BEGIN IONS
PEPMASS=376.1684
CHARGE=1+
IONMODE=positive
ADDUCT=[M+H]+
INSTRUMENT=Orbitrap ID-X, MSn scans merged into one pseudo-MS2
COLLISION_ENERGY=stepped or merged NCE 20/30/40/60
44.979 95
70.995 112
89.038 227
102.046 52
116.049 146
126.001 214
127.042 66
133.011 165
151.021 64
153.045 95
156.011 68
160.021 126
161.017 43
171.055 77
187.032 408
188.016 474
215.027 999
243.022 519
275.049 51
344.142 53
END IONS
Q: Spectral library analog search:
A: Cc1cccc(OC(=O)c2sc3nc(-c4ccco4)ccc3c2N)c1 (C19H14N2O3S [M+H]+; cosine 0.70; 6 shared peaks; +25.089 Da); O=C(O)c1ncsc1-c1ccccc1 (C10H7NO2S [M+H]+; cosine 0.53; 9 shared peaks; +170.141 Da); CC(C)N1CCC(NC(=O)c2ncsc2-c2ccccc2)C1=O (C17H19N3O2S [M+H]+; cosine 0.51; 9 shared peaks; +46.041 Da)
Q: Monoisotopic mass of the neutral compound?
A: 375.1617
Q: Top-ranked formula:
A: C19H25N3O3S
Q: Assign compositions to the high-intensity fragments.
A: 243.022 C12H7N2O2S+; 215.027 C11H7N2OS+; 188.016 C10H6NOS+
Q: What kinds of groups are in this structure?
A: amide, methoxy, benzene ring, thiazole
Q: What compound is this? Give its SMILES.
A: CCCN(CCC)C(=O)c1ccc(NC(=O)c2scnc2COC)cc1
